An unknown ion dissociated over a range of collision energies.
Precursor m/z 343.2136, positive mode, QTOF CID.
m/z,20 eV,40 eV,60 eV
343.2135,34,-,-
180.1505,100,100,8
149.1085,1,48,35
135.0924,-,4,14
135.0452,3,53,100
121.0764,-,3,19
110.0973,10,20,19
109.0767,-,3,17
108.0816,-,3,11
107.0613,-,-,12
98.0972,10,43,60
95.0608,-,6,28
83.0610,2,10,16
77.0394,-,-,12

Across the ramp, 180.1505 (C10H18N3+) is the base peak at the low end and 135.0452 (C8H7O2+) at the high end.
- What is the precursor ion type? [M+H]+
- Molecular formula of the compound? C19H26N4O2
- Structural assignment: c12cccc(CNCC3CCCN(C)C3c3cncn3C)c1OCO2
